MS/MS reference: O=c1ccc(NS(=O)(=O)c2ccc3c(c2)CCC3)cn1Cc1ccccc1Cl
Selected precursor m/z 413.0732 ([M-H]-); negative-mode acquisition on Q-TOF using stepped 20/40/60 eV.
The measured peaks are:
63.9634 : 3; 117.0713 : 9; 181.0329 : 100; 288.0585 : 40; 413.0741 : 96
